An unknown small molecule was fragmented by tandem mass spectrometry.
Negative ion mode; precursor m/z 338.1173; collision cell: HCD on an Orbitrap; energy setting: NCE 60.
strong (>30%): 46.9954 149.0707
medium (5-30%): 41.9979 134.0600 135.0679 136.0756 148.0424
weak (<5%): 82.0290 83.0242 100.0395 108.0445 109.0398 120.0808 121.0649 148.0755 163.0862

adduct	[M-H]-
precursor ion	C15H20N3O4S-
formula	C15H21N3O4S
rdbe	7
groups	carboxylic acid, amide, thioether
smiles	CSCCC(NC(=O)Cn1nc2c(cc1=O)CCCC2)C(=O)O
